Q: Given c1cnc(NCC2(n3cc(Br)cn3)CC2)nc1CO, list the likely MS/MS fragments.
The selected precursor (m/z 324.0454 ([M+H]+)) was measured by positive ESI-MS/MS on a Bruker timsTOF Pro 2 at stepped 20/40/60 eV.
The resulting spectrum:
93.058 162
119.061 83
120.067 144
126.067 44
134.072 74
146.956 567
158.956 216
178.098 140
198.987 568
227.117 45
245.127 80
324.046 999
